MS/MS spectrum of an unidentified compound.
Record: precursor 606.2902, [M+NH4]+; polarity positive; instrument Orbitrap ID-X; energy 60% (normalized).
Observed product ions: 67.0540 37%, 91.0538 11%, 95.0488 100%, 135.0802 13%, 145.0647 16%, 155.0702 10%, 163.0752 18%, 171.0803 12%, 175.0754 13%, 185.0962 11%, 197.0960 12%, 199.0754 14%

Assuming [M+NH4]+, subtracting the adduct gives 606.2902 - 18.0338 = 588.2564 Da for the neutral.
The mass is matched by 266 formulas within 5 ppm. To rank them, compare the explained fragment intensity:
C25H41N4O10P +0.6 ppm, 100%
C36H42ClO3P +0.6 ppm, 100%
C30H35F3N4O5 +0.7 ppm, 100%
C31H40O11 -1.2 ppm, 100%
Parsimony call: C31H40O11 (-1.2 ppm, RDBE 12) beats C25H41N4O10P, which covers the fragments equally but needs more heteroatom kinds.
Sub-formulas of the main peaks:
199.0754 C13H11O2+, loss of C18H33NO9
163.0752 C10H11O2+, loss of C21H33NO9
145.0647 C10H9O+, loss of C21H35NO10
95.0488 C6H7O+, loss of C25H37NO10
67.0540 C5H7+, loss of C26H37NO11
npclassifier: Terpenoids; Triterpenoids
From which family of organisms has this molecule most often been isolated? Meliaceae
All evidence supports C31H40O11 with the connectivity COC(=O)C(O)C1C(C)(C)C(OC(=O)C(C)C)C2(O)C(=O)C1(C)C1CCC3(C)C(c4ccoc4)OC(=O)CC3C13OC23.
